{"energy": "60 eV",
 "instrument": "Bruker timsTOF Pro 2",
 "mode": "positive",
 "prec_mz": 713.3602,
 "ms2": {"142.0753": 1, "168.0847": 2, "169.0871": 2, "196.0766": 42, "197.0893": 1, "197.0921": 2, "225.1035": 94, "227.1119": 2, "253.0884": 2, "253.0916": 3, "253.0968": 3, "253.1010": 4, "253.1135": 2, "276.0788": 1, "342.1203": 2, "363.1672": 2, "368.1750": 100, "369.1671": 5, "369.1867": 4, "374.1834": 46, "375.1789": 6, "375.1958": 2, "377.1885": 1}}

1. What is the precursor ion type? [2M+Na]+
2. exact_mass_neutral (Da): 345.1853
3. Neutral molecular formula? C19H24FN3O2
4. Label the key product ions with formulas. 368.1750 C19H24FN3NaO2+
5. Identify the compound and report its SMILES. CC(C)c1c(C(=O)NCC2CCCOC2)cnn1-c1ccc(F)cc1
